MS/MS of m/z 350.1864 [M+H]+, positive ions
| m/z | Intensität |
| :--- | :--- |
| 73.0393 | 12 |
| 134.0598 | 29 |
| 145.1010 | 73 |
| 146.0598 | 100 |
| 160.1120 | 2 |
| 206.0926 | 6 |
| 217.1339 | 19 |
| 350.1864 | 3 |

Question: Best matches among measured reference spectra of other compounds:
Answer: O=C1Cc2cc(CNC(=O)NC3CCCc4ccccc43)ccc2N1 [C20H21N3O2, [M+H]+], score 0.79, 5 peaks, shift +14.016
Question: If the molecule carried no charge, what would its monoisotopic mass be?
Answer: 349.1790
Question: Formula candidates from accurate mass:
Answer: C12H25FN7O2P (0.0 ppm), C21H23N3O2 (+0.3 ppm), C13H27N5O4S (+2.1 ppm); 21 CHNOPSFCl formulas within 5 ppm
Question: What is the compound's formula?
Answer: C21H23N3O2
Question: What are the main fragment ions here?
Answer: 146.0598 C9H8NO+; 145.1010 C11H13+; 134.0598 C8H8NO+
Question: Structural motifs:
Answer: lactam; urea; benzene ring
Question: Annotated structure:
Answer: O=C1Cc2cc(CNC(=O)NC3CCCCc4ccccc43)ccc2N1
Question: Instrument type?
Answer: Orbitrap ID-X
Question: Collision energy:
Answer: NCE 20
